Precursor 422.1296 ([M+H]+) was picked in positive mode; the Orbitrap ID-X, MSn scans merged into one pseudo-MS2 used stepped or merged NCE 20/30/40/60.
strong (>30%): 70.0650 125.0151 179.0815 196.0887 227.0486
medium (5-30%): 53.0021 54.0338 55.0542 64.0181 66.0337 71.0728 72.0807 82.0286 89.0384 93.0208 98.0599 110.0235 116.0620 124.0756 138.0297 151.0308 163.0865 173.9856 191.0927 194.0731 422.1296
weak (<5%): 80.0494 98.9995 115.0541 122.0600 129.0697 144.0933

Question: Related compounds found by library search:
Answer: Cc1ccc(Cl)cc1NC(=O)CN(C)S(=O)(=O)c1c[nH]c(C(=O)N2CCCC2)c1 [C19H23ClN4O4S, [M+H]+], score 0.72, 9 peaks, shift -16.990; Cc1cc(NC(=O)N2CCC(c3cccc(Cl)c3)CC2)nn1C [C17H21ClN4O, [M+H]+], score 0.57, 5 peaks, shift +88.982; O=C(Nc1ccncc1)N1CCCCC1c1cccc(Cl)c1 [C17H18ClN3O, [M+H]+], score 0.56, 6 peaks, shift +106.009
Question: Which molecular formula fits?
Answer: C20H24ClN3O3S
Question: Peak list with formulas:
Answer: 227.0486 C9H11N2O3S+; 196.0887 C11H15ClN+; 70.0650 C4H8N+
Question: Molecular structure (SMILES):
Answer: O=C(c1cc(S(=O)(=O)N2CCCC2Cc2ccccc2Cl)c[nH]1)N1CCCC1
